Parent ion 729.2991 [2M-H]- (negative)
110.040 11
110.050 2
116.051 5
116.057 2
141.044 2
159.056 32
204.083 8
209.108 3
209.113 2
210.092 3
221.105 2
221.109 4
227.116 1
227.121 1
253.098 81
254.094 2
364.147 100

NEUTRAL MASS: 365.1540
FORMULA: C21H20FN3O2
FRAGMENTS: 364.147 C21H19FN3O2-, 253.098 C15H13N2O2-, 221.109 C12H14FN2O-, 210.092 C14H12NO-, 204.083 C12H11FNO-, 159.056 C9H7N2O-, 116.051 C8H6N-, 110.040 C6H5FN-
RDBE: 13
SMILES: O=C(Nc1ccc(F)cc1)C1CCN(C(=O)c2cc3ccccc3[nH]2)CC1
INSTRUMENT: Bruker timsTOF Pro 2
COLLISION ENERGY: 60 eV
CCS: 265.0
